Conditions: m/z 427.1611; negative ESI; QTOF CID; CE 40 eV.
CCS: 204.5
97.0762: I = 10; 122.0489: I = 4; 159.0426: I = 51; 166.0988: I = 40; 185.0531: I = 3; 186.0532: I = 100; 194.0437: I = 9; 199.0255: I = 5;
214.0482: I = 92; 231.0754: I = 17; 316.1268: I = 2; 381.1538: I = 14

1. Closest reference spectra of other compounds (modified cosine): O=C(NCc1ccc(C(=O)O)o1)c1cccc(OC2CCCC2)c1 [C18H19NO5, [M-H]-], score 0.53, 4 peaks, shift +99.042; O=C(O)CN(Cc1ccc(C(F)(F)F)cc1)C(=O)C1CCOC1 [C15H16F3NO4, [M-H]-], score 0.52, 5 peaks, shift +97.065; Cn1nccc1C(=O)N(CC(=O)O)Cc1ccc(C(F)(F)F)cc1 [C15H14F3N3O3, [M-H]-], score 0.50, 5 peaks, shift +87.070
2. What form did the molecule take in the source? [M+HCOO]-
3. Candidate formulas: C18H21F3N4O2 (+3.2 ppm), C21H18N8 (-6.7 ppm), C16H30O8S (-8.5 ppm); 95 CHNOPSFCl formulas within 10 ppm
4. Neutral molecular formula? C18H21F3N4O2
5. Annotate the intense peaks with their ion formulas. 381.1538 C18H20F3N4O2-, 231.0754 C10H10F3N2O-, 214.0482 C10H7F3NO-, 186.0532 C9H7F3N-, 166.0988 C8H12N3O-, 159.0426 C8H6F3-, 122.0489 C6H6N2O-, 97.0762 C5H9N2-
6. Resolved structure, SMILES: Cc1noc(C2CCN(C(=O)NCc3ccc(C(F)(F)F)cc3C)CC2)n1
